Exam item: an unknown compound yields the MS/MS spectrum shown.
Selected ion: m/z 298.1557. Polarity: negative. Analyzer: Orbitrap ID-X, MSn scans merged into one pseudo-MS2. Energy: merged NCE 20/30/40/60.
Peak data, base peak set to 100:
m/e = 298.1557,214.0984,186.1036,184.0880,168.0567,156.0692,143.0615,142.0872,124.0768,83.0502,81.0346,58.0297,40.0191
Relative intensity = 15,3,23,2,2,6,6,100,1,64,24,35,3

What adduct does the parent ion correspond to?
[M-H]-
Q: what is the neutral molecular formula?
C17H21N3O2
Structural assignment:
CN(Cc1cc(-c2ccccc2)n[nH]1)C(=O)C1(O)CCCC1
